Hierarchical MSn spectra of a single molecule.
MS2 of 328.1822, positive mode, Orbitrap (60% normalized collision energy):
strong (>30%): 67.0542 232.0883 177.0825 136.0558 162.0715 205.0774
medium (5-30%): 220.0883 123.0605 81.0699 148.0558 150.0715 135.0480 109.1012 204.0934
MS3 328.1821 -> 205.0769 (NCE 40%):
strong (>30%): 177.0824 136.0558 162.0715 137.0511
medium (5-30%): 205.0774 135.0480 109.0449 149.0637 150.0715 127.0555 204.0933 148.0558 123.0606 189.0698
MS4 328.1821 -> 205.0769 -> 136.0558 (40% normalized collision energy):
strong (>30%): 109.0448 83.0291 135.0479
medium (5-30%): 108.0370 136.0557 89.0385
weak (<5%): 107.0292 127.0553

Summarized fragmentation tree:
C19H23FN3O+ -(C8H13N)-> C11H10FN2O+
Ion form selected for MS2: [M+H]+. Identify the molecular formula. C19H22FN3O. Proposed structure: Cc1ccc(-n2ccnc(NCCC3=CCCCC3)c2=O)cc1F.
